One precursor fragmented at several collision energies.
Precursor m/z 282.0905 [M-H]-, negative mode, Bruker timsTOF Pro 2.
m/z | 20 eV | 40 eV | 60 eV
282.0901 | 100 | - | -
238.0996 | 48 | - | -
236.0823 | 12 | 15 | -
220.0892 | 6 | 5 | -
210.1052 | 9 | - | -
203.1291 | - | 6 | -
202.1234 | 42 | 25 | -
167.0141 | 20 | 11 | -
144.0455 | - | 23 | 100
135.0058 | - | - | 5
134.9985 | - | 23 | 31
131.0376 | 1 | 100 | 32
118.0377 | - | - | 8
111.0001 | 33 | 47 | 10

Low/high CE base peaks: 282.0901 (C14H17ClNO3-) / 144.0455 (C9H6NO-).
formula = C14H18ClNO3
smiles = CC(C)(C)CN(CC(=O)O)C(=O)c1cccc(Cl)c1
